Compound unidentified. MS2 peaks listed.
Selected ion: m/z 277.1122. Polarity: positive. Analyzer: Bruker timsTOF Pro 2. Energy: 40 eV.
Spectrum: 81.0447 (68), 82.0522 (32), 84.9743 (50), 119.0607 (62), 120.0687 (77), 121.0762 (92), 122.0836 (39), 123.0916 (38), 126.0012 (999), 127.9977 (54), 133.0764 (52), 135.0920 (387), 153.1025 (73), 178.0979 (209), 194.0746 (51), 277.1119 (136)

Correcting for [M+H]+, the parent compound comes out at 277.1122 - 1.0073 = 276.1049 Da.
Mass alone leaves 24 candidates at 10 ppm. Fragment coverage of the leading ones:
C13H16N4OS +1.6 ppm, 98%
C10H17FN4O2S -2.5 ppm, 98%
C11H21N2O2PS -4.4 ppm, 86%
C12H21ClN2OS -5.0 ppm, 81%
Tied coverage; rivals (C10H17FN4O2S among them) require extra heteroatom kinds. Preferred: C13H16N4OS, +1.6 ppm, RDBE 8.
Fragment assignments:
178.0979 C9H12N3O+, loss of C4H5NS
135.0920 C8H11N2+, loss of C5H6N2OS
126.0012 C5H4NOS+, loss of C8H13N3
121.0762 C7H9N2+, loss of C6H8N2OS
120.0687 C7H8N2+, loss of C6H9N2OS
Substructure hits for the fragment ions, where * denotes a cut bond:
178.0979 *C(=O)NCC1CCc2nccn2C1
135.0920 *CC1CCc2nccn2C1
126.0012 *C(=O)c1csnc1C
121.0762 *C1CCc2nccn2C1
With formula C13H16N4OS, the structure that explains the spectrum is Cc1nscc1C(=O)NCC1CCc2nccn2C1.
Some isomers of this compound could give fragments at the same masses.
